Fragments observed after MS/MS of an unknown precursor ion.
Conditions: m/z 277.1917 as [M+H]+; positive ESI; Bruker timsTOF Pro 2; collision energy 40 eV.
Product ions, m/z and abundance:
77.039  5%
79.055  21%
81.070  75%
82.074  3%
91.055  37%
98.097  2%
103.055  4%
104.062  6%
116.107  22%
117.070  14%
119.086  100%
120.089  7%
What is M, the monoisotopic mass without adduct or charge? 276.1838
Molecular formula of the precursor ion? C16H25N2O2+
Give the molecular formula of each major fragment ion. 119.086 C9H11+; 116.107 C6H14NO+; 91.055 C7H7+; 81.070 C6H9+; 79.055 C6H7+
What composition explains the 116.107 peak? C6H14NO+
Based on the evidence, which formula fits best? C16H24N2O2
How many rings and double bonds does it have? 6
Proposed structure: CCc1ccc(CNC(=O)NC2CCC(CO)C2)cc1
